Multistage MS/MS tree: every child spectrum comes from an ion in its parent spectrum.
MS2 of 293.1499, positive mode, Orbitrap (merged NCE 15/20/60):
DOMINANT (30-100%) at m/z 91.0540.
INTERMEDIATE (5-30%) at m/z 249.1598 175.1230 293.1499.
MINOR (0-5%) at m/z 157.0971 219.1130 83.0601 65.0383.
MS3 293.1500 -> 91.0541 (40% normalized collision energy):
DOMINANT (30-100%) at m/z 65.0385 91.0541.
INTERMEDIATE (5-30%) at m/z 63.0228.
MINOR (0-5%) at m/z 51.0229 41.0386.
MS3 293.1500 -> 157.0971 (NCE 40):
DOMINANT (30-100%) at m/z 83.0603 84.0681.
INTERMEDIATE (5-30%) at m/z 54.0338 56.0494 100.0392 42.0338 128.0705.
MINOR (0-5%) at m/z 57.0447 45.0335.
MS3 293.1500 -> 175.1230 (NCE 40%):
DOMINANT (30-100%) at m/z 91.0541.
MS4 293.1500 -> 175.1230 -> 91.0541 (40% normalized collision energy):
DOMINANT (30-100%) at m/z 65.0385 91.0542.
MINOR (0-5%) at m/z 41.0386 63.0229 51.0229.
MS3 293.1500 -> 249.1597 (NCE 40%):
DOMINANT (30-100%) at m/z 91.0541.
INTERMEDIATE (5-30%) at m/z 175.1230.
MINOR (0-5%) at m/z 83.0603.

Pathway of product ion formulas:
C15H21N2O4+ -(C8H14N2O4)-> C7H7+
C15H21N2O4+ -(C8H8O2)-> C7H13N2O2+
C15H21N2O4+ -(C4H6O4)-> C11H15N2+ -(C4H8N2)-> C7H7+
C15H21N2O4+ -(CO2)-> C14H21N2O2+
Adduct: [M+H]+
Formula: C15H20N2O4
Name: 1-Benzyl 2-ethyl piperazine-1,2-dicarboxylate
Smiles: CCOC(=O)C1CNCCN1C(=O)OCc1ccccc1
